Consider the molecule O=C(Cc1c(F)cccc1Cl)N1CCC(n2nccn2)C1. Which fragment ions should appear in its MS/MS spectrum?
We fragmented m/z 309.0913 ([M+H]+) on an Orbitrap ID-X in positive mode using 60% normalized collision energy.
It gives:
#	ProductMz	rel. int.	ion
1	70.0648	89	C4H8N+
2	139.0974	21	C6H11N4+
3	143.0054	100	C7H5ClF+
